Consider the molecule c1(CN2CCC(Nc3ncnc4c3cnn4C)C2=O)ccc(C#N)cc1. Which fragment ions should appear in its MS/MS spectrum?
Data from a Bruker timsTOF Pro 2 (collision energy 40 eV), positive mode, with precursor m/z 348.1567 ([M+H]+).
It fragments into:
176.0935 | 100 C8H10N5+
116.0498 | 68 C8H6N+
145.0764 | 14 C9H9N2+
188.0933 | 13 C9H10N5+
204.0882 | 7 C9H10N5O+
348.1572 | 6 C18H18N7O+
149.0818 | 6
135.0669 | 5 C6H7N4+
Collision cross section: 190.4
